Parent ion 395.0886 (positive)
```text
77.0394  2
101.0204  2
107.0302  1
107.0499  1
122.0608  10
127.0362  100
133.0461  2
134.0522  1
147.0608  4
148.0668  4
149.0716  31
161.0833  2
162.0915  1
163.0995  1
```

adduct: [M+H]+
formula: C18H16F2N2O4S
precursor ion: C18H17F2N2O4S+
fragments: 127.0362 C7H5F2+
smiles: COc1ccc(-c2noc(C(C)S(=O)(=O)Cc3ccc(F)c(F)c3)n2)cc1
instrument: Bruker timsTOF Pro 2
collision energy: 40 eV
ccs: 179.6
